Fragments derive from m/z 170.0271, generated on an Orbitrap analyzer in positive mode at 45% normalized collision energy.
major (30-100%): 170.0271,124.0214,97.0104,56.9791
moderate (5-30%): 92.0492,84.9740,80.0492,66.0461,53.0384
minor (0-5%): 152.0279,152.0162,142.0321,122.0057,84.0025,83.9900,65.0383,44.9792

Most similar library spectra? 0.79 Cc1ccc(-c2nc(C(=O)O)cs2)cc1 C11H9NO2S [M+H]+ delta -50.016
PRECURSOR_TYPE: [M+H]+
What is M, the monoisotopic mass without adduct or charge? 169.0197
What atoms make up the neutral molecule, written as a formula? C7H7NO2S
Output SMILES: O=C(O)c1csc(C2CC2)n1
